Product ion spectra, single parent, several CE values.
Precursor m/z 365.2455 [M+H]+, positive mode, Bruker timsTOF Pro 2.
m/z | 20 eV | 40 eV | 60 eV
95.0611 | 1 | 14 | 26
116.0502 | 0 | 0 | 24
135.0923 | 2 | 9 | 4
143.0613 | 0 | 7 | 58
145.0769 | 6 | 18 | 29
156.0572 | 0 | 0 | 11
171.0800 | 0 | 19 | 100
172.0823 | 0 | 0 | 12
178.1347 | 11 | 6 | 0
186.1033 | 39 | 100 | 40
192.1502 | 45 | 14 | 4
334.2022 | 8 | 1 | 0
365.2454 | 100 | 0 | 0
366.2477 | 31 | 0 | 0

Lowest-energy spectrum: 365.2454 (C21H29N6+) on top. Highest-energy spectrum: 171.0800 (C10H9N3+) on top.
{"formula": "C21H28N6", "smiles": "Cc1cccc2c(N(C)CC3CCCN(C)C3c3cnn(C)c3)ncnc12"}
